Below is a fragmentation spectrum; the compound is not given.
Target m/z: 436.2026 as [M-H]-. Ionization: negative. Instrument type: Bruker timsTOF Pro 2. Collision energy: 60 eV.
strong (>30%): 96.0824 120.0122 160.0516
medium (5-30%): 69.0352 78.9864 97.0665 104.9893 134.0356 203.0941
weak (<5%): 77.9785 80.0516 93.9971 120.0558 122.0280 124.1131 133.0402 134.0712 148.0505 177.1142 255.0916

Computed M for [M-H]-: 436.2026 + 1.0073 = 437.2099
Formula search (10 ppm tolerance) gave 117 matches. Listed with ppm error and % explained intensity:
C20H31N5O4S +0.5 ppm, 100%
C19H29FN7O2P -1.3 ppm, 99%
C14H32N9O3PS +2.8 ppm, 100%
Equal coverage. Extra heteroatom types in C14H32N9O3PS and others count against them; C20H31N5O4S stands (+0.5 ppm, RDBE 8).
Sub-formulas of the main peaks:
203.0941 C10H11N4O-, loss of C10H19NO3S
160.0516 C8H6N3O-, loss of C12H24N2O3S
120.0122 C3H6NO2S-, loss of C17H24N4O2
96.0824 C6H10N-, loss of C14H20N4O4S
78.9864 CH3O2S-, loss of C19H27N5O2
Assigned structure CS(=O)(=O)N1CCN(c2ccc(NC(=O)N3CCOCC(C4CCC4)C3)cn2)CC1; molecular formula C20H31N5O4S.
